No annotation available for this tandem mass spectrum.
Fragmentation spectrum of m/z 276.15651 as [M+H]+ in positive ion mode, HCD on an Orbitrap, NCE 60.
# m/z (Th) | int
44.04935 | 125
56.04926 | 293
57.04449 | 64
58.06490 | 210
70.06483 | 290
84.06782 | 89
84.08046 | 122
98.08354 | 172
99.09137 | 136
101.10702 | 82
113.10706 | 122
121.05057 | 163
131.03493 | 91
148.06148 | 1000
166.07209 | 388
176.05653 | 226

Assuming [M+H]+, subtracting the adduct gives 276.15651 - 1.0073 = 275.1492 Da for the neutral.
There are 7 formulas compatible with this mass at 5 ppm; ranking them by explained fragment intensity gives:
C12H17N7O -0.8 ppm, 100%
C12H25N3S2 +0.9 ppm, 48%
C7H17F4N7 +3.9 ppm, 48%
C11H21N3O5 +4.0 ppm, 48%
C9H18FN7O2 -5.0 ppm, 48%
C12H25N3S2 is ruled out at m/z 148.06148, a fragment that C12H17N7O explains as C6H6N5+.
Fragments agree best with C12H17N7O, which has 8 rings plus double bonds and a -0.8 ppm error.
Annotated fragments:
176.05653 C7H6N5O+, loss of C5H12N2
148.06148 C6H6N5+, loss of C6H12N2O
121.05057 C5H5N4+, loss of C7H13N3O
98.08354 C5H10N2+, loss of C7H8N5O
70.06483 C4H8N+, loss of C8H10N6O
58.06490 C3H8N+, loss of C9H10N6O
56.04926 C3H6N+, loss of C9H12N6O
Cleaved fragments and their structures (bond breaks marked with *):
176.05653 *C(=O)Cn1cnc2c(N)ncnc21
148.06148 *Cn1cnc2c(N)ncnc21
121.05057 *c1ncnc2c1ncn2*
98.08354 *N1CCNCC1C
Conclusion: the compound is CC1CNCCN1C(=O)Cn1cnc2c(N)ncnc21, formula C12H17N7O.
